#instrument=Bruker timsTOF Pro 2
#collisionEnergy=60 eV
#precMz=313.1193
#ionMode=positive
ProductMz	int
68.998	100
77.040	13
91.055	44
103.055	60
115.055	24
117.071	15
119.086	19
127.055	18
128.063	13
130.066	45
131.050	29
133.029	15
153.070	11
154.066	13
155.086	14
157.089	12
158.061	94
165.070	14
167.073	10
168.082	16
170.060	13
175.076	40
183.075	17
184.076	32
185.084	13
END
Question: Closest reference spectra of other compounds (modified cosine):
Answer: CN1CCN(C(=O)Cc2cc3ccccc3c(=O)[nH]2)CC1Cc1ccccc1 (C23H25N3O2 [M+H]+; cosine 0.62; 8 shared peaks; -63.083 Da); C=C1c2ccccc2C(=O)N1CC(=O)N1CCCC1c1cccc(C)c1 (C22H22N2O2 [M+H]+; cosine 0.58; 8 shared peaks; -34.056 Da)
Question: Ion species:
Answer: [M+H]+
Question: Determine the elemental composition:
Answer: C17H16N2O4
Question: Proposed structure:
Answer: CC1(C)Cc2cc(C=Cc3ncc(C(=O)O)c(=O)[nH]3)ccc2O1
Question: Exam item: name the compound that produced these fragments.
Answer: 2-[2-(2,2-dimethyl-2,3-dihydro-1-benzofuran-5-yl)ethenyl]-6-oxo-1,6-dihydropyrimidine-5-carboxylic acid
